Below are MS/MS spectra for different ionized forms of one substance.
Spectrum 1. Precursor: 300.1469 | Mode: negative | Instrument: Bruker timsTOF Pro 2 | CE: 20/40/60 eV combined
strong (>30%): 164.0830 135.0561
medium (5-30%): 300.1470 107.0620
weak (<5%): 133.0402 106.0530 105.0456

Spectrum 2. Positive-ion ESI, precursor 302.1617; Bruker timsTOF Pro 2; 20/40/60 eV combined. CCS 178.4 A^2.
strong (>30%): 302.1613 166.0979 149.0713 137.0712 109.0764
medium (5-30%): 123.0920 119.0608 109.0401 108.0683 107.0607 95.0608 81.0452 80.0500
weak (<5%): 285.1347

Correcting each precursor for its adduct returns 301.1542 from 300.1469 as [M-H]-, 301.1544 from 302.1617 as [M+H]+.
1. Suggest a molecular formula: C15H19N5O2
2. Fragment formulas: from the [M-H]- precursor, 164.0830 C8H10N3O-; 135.0561 C7H7N2O-; 107.0620 C6H7N2-
3. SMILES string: Cn1nc(C(=O)NC2(c3ncc[nH]3)CCOC2)cc1C1CC1
